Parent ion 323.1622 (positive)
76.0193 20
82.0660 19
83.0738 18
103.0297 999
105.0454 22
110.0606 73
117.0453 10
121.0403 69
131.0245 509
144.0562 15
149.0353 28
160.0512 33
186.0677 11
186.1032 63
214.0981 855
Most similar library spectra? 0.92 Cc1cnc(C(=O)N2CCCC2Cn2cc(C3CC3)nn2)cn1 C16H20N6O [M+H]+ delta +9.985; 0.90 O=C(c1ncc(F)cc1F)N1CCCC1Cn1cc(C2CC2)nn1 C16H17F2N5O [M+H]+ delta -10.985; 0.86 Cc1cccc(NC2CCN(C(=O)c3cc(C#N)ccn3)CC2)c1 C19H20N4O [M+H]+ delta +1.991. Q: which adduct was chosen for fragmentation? [M+H]+. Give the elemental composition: C17H18N6O. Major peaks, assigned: 214.0981 C12H12N3O+, 131.0245 C7H3N2O+, 121.0403 C6H5N2O+, 110.0606 C6H8NO+, 103.0297 C6H3N2+. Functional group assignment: amide; nitrile; pyridine; pyrrolidine. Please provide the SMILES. N#Cc1ccc(C(=O)N2CCCC2Cn2cc(C3CC3)nn2)nc1. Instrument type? Bruker timsTOF Pro 2. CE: 40 eV. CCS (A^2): 179.0.
